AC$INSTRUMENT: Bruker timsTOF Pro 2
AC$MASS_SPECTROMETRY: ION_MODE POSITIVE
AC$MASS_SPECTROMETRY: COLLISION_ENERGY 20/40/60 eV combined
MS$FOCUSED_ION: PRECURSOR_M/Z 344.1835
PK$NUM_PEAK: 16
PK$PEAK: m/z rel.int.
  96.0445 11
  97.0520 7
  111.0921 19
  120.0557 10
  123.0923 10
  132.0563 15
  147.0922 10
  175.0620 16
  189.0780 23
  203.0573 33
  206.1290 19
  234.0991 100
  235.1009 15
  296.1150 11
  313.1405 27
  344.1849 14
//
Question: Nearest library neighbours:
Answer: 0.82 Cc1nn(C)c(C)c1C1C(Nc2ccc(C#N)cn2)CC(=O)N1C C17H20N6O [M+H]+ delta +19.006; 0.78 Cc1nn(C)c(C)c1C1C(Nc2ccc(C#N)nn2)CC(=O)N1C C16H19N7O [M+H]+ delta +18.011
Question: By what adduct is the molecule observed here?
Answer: [M+H]+
Question: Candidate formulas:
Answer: C16H21N7O2 (+1.6 ppm), C13H22FN7O3 (-1.7 ppm), C12H26FN3O7 (+2.2 ppm); 41 CHNOPSFCl formulas within 10 ppm
Question: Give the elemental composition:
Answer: C16H21N7O2
Question: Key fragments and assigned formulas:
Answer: 313.1405 C15H17N6O2+; 234.0991 C10H12N5O2+; 206.1290 C11H16N3O+; 203.0573 C9H7N4O2+; 189.0780 C9H9N4O+; 175.0620 C8H7N4O+; 132.0563 C7H6N3+; 111.0921 C6H11N2+
Question: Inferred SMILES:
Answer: N(c1cncc(C(N)=O)n1)C1CC(=O)N(C)C1c1c(C)nn(C)c1C
